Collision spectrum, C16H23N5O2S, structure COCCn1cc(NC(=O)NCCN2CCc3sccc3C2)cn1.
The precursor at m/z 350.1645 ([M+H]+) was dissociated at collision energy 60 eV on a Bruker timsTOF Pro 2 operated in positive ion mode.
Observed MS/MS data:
73.076 13
81.045 13
83.060 14
86.060 16
99.056 52
108.056 18
109.040 22
110.071 13
123.027 16
136.051 79
140.082 64
152.070 17
153.078 37
166.069 26
168.077 34
211.120 100
